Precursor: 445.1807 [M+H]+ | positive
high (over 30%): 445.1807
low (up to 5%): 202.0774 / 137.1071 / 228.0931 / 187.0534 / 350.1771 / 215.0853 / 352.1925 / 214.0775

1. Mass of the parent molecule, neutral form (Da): 444.1744
2. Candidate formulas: C11H29ClF3N8O3P (-1.5 ppm), C21H25FN6O2S (-2.1 ppm), C21H22F2N6O3 (+2.9 ppm); 103 CHNOPSFCl formulas within 5 ppm
3. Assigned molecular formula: C21H25FN6O2S
4. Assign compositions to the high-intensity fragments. 202.0774 C11H9FN3+
5. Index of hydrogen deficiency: 12
6. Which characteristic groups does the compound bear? sulfonamide, benzene ring, pyrazole, aryl fluoride
7. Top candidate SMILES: CCn1nc(C)c(S(=O)(=O)N(C)C2CN(c3ccc(-c4ccc(F)cc4)nn3)C2)c1C
8. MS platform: Orbitrap ID-X
9. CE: NCE 20%
